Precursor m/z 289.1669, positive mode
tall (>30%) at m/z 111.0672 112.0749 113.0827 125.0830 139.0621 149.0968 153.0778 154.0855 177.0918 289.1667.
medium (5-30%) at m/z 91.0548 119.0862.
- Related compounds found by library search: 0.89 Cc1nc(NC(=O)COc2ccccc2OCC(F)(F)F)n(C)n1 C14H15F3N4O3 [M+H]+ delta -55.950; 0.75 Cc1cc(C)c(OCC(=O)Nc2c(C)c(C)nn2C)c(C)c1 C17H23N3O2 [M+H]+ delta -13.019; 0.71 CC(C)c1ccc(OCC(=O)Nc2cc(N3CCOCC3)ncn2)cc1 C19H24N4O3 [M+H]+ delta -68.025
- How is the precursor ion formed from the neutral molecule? [M+H]+
- Formula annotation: C15H20N4O2
- Which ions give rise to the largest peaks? 177.0918 C11H13O2+, 153.0778 C6H9N4O+, 149.0968 C10H13O+, 139.0621 C5H7N4O+, 125.0830 C5H9N4+, 119.0862 C9H11+, 113.0827 C4H9N4+, 111.0672 C4H7N4+
- Structural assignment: Cc1cc(C)c(OCC(=O)Nc2nc(C)nn2C)c(C)c1
- Which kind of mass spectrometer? Bruker timsTOF Pro 2
- Collision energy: stepped 20/40/60 eV
- Collision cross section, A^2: 173.3
